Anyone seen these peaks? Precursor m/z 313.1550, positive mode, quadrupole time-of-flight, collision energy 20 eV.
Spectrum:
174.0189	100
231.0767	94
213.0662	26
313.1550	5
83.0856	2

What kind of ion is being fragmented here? [M+H]+. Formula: C18H20N2O3. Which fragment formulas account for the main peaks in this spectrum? 231.0767 C12H11N2O3+; 213.0662 C12H9N2O2+; 174.0189 C9H4NO3+. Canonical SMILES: O=C1NC(=O)c2c1cccc2C(=O)N(C1CCCCC1)C1CC1.
